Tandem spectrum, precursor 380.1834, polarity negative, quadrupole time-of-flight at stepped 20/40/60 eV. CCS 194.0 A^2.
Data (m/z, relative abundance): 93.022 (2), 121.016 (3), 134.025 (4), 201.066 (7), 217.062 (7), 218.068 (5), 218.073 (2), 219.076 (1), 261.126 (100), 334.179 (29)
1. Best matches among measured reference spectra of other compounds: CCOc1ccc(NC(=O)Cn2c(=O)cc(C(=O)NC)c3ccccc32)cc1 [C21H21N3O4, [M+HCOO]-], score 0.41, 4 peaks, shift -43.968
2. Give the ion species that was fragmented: [M+HCOO]-
3. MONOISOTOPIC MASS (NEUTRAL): 335.1845
4. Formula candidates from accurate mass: C17H25N3O4 (+2.1 ppm), C20H24F3N (-2.6 ppm), C15H27F2N3OS (+2.7 ppm), C15H30FN3S2 (-3.9 ppm), C15H24F3N3O2 (+9.4 ppm); 27 CHNOPSFCl formulas within 10 ppm
5. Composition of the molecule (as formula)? C17H25N3O4
6. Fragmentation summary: 334.179 C17H24N3O4-; 261.126 C14H17N2O3-; 217.062 C11H9N2O3-
7. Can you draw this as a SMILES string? CNC(=O)CC1(O)CCCN(C(=O)c2ccc(OC(C)C)nc2)C1
